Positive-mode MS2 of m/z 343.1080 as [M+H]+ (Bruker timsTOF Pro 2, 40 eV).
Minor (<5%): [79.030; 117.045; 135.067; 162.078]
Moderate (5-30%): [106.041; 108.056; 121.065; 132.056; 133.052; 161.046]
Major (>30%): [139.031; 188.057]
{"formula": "C16H15ClN6O", "groups": "urea, benzene ring, pyrazole, pyrimidine, aryl chloride", "smiles": "Cc1ccc(Cl)cc1CNC(=O)Nc1cnn(-c2ncccn2)c1"}
